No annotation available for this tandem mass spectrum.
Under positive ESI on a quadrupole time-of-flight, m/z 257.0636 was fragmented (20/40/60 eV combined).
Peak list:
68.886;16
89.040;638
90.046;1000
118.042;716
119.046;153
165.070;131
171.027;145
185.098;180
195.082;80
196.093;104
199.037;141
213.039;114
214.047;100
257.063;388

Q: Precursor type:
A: [M+H-NH3]+
Q: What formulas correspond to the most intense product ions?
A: 214.047 C13H10OS+, 213.039 C13H9OS+, 118.042 C8H6O+, 90.046 C7H6+, 89.040 C7H5+
Q: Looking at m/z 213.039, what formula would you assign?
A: C13H9OS+
Q: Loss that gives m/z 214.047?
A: C2H3O
Q: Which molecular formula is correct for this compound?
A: C15H15NO2S
Q: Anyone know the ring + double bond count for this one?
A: 9
Q: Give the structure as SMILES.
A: c1cc(CSc2ccc(OC)cc2)cc(C(N)=O)c1
